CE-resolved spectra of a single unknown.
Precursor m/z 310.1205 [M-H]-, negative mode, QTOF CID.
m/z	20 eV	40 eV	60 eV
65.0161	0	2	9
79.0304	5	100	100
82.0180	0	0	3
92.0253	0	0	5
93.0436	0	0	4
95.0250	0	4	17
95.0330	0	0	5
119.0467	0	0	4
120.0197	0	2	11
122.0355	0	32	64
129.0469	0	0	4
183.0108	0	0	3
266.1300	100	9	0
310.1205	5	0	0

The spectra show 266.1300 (C16H16N3O-) as the strongest signal at low energy, with 79.0304 (C4H3N2-) taking its place at high energy.
Which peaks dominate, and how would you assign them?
266.1300 C16H16N3O-; 122.0355 C5H4N3O-; 120.0197 C5H2N3O-; 95.0250 C4H3N2O-; 79.0304 C4H3N2-
Which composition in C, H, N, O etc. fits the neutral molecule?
C17H17N3O3
SMILES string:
CC1C(NC(=O)c2cnc(C(=O)O)cn2)CC1c1ccccc1
